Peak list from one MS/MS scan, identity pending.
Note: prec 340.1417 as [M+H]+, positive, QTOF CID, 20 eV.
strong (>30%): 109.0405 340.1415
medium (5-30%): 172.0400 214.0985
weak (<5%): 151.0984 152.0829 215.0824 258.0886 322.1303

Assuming [M+H]+, subtracting the adduct gives 340.1417 - 1.0073 = 339.1344 Da for the neutral.
Considering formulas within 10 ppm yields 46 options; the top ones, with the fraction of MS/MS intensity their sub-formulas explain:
C14H18FN5O4 +0.4 ppm, 100%
C15H22N3O4P -1.1 ppm, 100%
C17H17N5O3 +3.8 ppm, 100%
Tied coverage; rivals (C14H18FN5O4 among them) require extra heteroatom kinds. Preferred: C17H17N5O3, +3.8 ppm, RDBE 12.
Fragment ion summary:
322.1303 C17H16N5O2+, loss of water (H2O)
214.0985 C12H12N3O+, loss of C5H6N2O2
172.0400 C10H6NO2+, loss of C7H12N4O
152.0829 C7H10N3O+, loss of C10H8N2O2
151.0984 C7H11N4+, loss of C10H7NO3
109.0405 C5H5N2O+, loss of C12H13N3O2
Q: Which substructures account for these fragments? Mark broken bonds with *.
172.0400 *C(=O)C(*)Cc1nc2ccccc2o1
152.0829 *CCN(*)C(=O)c1cnn(C)c1
109.0405 *C(=O)c1cnn(C)c1
The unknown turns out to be 3-[(1,3-benzoxazol-2-yl)methyl]-4-(1-methyl-1H-pyrazole-4-carbonyl)piperazin-2-one; its formula is C17H17N5O3 and its SMILES is Cn1cc(C(=O)N2CCNC(=O)C2Cc2nc3ccccc3o2)cn1.
